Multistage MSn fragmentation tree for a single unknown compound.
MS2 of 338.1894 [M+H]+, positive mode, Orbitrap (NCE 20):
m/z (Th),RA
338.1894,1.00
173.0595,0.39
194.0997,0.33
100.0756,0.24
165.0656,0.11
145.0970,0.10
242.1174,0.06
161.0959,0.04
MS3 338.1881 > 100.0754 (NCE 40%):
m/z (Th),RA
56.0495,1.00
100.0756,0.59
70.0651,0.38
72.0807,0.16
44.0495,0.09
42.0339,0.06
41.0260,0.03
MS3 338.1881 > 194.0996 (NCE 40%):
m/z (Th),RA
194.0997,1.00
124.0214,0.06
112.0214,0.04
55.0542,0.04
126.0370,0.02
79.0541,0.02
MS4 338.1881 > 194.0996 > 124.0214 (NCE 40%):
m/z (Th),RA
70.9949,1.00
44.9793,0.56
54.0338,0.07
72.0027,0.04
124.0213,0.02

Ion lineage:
C17H28N3O2S+ -(C12H18N2OS)-> C5H10NO+
C17H28N3O2S+ -(C6H12N2O2)-> C11H16NS+ -(C5H10)-> C6H6NS+
State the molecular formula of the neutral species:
C17H27N3O2S
Resolved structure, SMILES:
O=C(CN1CCOCC1)NCCc1nc(C2CCCCC2)cs1
